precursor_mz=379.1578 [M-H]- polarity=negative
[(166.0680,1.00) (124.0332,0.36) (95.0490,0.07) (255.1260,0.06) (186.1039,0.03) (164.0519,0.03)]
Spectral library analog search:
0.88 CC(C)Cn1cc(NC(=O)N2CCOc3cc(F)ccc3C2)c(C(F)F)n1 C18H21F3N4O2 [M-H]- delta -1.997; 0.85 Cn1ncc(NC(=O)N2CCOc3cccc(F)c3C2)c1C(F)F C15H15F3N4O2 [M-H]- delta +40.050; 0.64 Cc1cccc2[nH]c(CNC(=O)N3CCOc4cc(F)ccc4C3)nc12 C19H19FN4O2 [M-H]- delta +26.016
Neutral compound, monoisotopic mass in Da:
380.1649
Which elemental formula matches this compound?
C21H21FN4O2
Main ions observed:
186.1039 C11H12N3-; 166.0680 C9H9FNO-
Which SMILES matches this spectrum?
Cc1cc(NC(=O)N2CCOc3ccc(F)cc3C2)nn1Cc1ccccc1
Which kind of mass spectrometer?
Bruker timsTOF Pro 2
Energy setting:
20/40/60 eV combined
CCS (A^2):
197.9
